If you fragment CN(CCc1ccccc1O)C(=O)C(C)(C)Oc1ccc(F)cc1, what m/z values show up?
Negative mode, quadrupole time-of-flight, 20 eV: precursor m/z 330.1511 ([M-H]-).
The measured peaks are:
strong (>30%): 124.0572 111.0259
medium (5-30%): 218.1191 330.1511 119.0507 98.0613 210.0937
CCS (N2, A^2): 177.7
